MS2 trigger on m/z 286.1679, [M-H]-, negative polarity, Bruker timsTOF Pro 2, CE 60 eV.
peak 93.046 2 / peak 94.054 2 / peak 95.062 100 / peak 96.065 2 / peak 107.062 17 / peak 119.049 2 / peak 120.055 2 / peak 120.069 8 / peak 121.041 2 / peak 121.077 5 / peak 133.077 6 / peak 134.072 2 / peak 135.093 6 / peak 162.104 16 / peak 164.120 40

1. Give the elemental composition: C15H21N5O
2. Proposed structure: Cc1cc(C2CCCN(C(=O)CCc3c[nH]cn3)C2)[nH]n1
